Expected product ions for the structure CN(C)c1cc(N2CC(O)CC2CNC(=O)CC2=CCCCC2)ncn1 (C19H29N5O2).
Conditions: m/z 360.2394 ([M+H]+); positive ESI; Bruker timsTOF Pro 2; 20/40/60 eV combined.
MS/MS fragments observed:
<mzs>82.065 95.061 95.086 109.064 123.081 137.080 139.098 151.098 163.098 177.114 181.109 203.130 221.140 238.167 264.146 342.228 360.240</mzs>
<intensities>3 5 5 2 7 3 7 5 7 3 8 21 49 9 10 3 100</intensities>
<ion>"C5H8N+" "C5H7N2+" "C7H11+" "C7H9O+" "C8H11O+" "C6H9N4+" "C6H11N4+" "C7H11N4+" "C8H11N4+" "C9H13N4+" "C8H13N4O+" "C11H15N4+" "C11H17N4O+" "C11H20N5O+" "C12H18N5O2+" "C19H28N5O+" "C19H30N5O2+"</ion>
Collision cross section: 194.0
